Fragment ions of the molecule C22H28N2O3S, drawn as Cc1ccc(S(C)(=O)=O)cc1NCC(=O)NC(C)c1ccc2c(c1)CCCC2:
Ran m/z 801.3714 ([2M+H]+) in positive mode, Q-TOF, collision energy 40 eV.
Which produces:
large: 159.118 | medium: 243.081 198.059
Collision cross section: 272.9
